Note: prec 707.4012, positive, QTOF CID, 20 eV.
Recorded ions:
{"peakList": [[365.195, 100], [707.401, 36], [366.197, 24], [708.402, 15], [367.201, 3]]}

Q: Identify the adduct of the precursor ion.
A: [2M+Na]+
Q: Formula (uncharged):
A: C19H26N4O2
Q: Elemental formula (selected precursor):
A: C38H52N8NaO4+
